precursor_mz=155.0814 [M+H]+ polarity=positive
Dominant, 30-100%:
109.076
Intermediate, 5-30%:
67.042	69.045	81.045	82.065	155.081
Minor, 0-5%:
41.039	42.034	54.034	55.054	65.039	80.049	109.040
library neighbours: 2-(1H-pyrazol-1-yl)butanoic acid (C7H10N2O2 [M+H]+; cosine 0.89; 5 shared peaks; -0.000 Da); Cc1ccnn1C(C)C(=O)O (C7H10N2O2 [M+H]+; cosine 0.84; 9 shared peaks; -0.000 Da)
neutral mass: 154.0742
candidate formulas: C7H10N2O2 (-0.7 ppm)
formula: C7H10N2O2
name: 2-(1H-imidazol-4-yl)-2-methylpropanoic acid
smiles: CC(C)(C(=O)O)c1cnc[nH]1
instrument: Orbitrap ID-X, MSn scans merged into one pseudo-MS2
collision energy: stepped or merged NCE 20/30/40/60
